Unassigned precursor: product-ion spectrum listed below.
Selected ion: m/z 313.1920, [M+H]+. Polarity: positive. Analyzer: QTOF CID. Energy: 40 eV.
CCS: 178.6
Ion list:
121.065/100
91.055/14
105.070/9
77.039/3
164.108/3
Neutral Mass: 312.1838
Precursor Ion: C19H25N2O2+
Fragments: 121.065 C8H9O+; 105.070 C8H9+; 91.055 C7H7+; 77.039 C6H5+
Diagnostic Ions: 91.055 = benzyl/tropylium; 77.039 = phenyl
Formula: C19H24N2O2
Rdbe: 9
Groups: amide; methoxy; tertiary amine; benzene ring
Smiles: COc1cccc(CN(C)CC(=O)NC(C)c2ccccc2)c1
Name: 2-{[(3-methoxyphenyl)methyl](methyl)amino}-N-(1-phenylethyl)acetamide
